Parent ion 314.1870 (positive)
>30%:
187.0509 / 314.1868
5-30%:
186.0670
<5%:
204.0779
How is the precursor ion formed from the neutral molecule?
[M+H]+
What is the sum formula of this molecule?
C18H23N3O2
Assign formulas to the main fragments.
204.0779 C10H10N3O2+, 187.0509 C10H7N2O2+, 186.0670 C10H8N3O+
How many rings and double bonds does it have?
9
Present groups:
amide; benzene ring
Proposed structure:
Cc1nnc(-c2ccccc2C(=O)NC2CCC(C)(C)CC2)o1
What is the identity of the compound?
N-(4,4-dimethylcyclohexyl)-2-(5-methyl-1,3,4-oxadiazol-2-yl)benzamide
Instrument:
Bruker timsTOF Pro 2
CE:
20 eV
Collision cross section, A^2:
181.3
